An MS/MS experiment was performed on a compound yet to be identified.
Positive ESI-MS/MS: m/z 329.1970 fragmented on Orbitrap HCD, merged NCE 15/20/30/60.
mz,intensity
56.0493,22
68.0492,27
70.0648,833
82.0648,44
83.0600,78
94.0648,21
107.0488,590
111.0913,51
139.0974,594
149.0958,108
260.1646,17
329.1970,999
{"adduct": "[M+H]+", "neutral_mass": "328.1899", "formula": "C18H24N4O2", "groups": "amide; benzene ring; pyrrolidine", "smiles": "c1cc(OCCC)ccc1CCC(=O)N1CCC(n2ccnn2)C1"}
